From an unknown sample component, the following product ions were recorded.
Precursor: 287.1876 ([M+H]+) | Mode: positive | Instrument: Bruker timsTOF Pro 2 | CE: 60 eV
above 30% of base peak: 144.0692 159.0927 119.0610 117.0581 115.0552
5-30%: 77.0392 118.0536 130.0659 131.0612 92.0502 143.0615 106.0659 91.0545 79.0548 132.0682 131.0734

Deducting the [M+H]+ adduct from the precursor gives 287.1876 - 1.0073 = 286.1803 Da.
11 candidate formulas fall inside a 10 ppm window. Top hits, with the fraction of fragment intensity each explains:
C13H23FN4O2 -0.6 ppm, 29%
C14H27N2O2P -2.4 ppm, 29%
C16H22N4O +3.4 ppm, 98%
C9H19FN10 +8.8 ppm, 83%
Taking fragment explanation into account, C16H22N4O ranks highest (+3.4 ppm; RDBE 8).
Explaining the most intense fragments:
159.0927 C10H11N2+, loss of C6H12N2O
144.0692 C9H8N2+, loss of C7H15N2O
143.0615 C9H7N2+, loss of C7H16N2O
131.0612 C8H7N2+, loss of C8H16N2O
130.0659 C9H8N+, loss of C7H15N3O
119.0610 C7H7N2+, loss of C9H16N2O
118.0536 C7H6N2+, loss of C9H17N2O
92.0502 C6H6N+, loss of C10H17N3O
77.0392 C6H5+, loss of C10H18N4O; phenyl
Which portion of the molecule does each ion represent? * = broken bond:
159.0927 *CCc1nn(C)c2ccccc12
144.0692 *Cc1nn(C)c2ccccc12
143.0615 *Cc1nn(C)c2ccccc12
131.0612 *c1nn(C)c2ccccc12
Record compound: 1-cyclopentyl-3-[2-(1-methyl-1H-indazol-3-yl)ethyl]urea [C16H22N4O] Cn1nc(CCNC(=O)NC2CCCC2)c2ccccc21
